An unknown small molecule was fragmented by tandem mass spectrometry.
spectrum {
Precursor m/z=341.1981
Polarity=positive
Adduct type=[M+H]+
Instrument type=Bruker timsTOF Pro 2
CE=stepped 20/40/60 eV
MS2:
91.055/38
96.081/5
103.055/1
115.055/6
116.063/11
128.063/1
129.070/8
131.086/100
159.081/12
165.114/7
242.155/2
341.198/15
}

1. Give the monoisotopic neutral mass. 340.1899
2. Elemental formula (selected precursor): C19H25N4O2+
3. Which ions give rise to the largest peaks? 159.081 C11H11O+; 131.086 C10H11+; 91.055 C7H7+
4. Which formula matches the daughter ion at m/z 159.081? C11H11O+
5. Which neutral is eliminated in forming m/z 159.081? C8H14N4O
6. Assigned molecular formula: C19H24N4O2
7. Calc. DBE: 10
8. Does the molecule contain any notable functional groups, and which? amide, alcohol, benzene ring, piperidine
9. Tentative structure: Cc1ccccc1C1(C(=O)N2CCCC(O)(Cn3ccnn3)C2)CC1
